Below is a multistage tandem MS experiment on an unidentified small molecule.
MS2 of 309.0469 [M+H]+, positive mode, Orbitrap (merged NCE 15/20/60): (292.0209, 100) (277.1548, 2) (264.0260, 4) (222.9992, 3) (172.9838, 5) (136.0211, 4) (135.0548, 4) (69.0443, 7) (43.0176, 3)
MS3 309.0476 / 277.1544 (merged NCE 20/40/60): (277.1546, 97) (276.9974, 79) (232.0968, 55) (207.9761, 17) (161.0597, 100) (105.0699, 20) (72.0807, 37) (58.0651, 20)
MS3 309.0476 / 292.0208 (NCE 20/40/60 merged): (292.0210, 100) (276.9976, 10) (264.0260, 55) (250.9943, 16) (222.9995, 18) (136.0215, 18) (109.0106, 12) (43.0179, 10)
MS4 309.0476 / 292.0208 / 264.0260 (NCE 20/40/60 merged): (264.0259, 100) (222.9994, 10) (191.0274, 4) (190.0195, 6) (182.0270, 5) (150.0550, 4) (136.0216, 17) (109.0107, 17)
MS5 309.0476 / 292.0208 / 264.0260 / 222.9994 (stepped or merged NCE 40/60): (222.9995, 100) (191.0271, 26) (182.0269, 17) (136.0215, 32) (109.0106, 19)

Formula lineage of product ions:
C12H13N4O2S2+, minus H3N gives C12H10N3O2S2+, minus CO gives C11H10N3OS2+, minus C2H3N gives C9H7N2OS2+
Which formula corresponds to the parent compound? C12H12N4O2S2. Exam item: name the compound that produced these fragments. N-(3-cyano-4,5-dimethyl-2-furyl)-2-[(5-methyl-1,3,4-thiadiazol-2-yl)sulfanyl]acetamide. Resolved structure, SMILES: Cc1nnc(SCC(=O)Nc2oc(C)c(C)c2C#N)s1.
